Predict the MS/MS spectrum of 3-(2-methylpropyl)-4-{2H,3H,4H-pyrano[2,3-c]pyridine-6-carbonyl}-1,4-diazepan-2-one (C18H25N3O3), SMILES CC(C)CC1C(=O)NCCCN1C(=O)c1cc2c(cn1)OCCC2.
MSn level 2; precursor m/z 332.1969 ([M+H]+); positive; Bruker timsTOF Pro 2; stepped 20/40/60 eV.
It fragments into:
over 30%: [134.061 [C8H8NO+], 162.056 [C9H8NO2+], 219.114 [C12H15N2O2+], 304.202 [C17H26N3O2+], 332.197 [C18H26N3O3+]]
5 to 30%: [126.129 [C8H16N+], 152.072 [C8H10NO2+], 161.072 [C9H9N2O+], 163.065 [C9H9NO2+], 191.082 [C10H11N2O2+], 205.098 [C11H13N2O2+]]
up to 5%: [79.055 [C6H7+], 88.040, 148.076 [C9H10NO+], 172.134, 180.067]
CCS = 177.9
